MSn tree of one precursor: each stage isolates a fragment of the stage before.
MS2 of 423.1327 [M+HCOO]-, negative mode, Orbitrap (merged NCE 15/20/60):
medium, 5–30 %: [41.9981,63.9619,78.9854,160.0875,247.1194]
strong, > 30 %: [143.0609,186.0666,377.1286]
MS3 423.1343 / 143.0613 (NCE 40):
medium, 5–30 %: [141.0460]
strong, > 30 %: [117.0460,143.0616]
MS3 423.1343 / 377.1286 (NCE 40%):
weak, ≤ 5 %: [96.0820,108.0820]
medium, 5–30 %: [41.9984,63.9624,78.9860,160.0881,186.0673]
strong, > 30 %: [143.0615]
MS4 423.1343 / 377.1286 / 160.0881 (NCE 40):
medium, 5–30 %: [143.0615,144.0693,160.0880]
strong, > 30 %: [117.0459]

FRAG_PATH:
C18H23N4O6S-, minus C9H16N2O6S gives C9H7N2-
C18H23N4O6S-, minus CH2O2 gives C17H21N4O4S-, minus C8H11NO4S gives C9H10N3-
FORMULA	C17H22N4O4S
SMILES	CC(NC(=O)N1CCOC2(CCS(=O)(=O)C2)C1)c1nc2ccccc2[nH]1
